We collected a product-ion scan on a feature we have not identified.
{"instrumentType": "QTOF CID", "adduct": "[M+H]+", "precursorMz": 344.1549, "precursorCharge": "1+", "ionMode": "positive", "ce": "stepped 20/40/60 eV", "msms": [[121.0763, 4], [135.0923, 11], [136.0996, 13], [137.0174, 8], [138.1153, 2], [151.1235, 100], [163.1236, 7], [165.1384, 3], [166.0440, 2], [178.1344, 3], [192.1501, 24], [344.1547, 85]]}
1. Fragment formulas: 192.1501 C11H18N3+, 151.1235 C9H15N2+, 137.0174 C6H5N2S+, 136.0996 C8H12N2+, 135.0923 C8H11N2+
2. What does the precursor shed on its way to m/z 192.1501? C6H4N2OS
3. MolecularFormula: C17H21N5OS
4. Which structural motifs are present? tertiary amine; thiophene; imidazole
5. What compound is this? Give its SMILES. CC(C)c1nc2c(n1C)CCN(Cc1nc(-c3cccs3)no1)C2
